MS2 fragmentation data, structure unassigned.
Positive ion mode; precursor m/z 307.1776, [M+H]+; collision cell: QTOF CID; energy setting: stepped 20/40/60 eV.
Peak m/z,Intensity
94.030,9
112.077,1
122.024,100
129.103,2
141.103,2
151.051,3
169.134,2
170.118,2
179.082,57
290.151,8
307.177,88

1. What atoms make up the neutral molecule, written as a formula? C15H22N4O3
2. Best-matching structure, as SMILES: NC(=O)C1CCN(CCCNC(=O)c2ccc(O)nc2)CC1
